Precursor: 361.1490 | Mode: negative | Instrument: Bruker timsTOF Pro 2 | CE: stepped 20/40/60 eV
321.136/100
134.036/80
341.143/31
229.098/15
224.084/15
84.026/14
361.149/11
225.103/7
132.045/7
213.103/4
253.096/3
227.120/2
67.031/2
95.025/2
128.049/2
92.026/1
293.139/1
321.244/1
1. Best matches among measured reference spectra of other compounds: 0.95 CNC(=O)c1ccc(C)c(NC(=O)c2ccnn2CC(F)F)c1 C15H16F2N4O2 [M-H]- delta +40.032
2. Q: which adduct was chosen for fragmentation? [M-H]-
3. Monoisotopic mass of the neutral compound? 362.1554
4. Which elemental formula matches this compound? C18H20F2N4O2
5. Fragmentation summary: 341.143 C18H18FN4O2-, 321.136 C18H17N4O2-, 229.098 C13H13N2O2-, 134.036 C6H4N3O-, 132.045 C8H6NO-
6. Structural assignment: Cc1ccc(C(=O)NCC2CC2)cc1NC(=O)c1ccnn1CC(F)F
